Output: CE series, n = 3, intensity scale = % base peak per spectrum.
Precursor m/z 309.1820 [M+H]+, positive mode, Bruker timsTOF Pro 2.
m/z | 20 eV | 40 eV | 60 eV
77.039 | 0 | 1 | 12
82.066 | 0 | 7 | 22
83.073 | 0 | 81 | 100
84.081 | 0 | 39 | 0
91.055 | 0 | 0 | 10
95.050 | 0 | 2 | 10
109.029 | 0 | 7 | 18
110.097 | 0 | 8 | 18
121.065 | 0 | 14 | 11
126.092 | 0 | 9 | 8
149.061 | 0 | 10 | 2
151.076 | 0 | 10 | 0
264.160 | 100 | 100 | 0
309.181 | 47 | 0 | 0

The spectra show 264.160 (C15H22NO3+) as the strongest signal at low energy, with 83.073 (C5H9N+) taking its place at high energy.
{"formula": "C16H24N2O4", "name": "1-[3-(4-ethoxyphenoxy)-2-hydroxypropyl]pyrrolidine-2-carboxamide", "smiles": "CCOc1ccc(OCC(O)CN2CCCC2C(N)=O)cc1"}
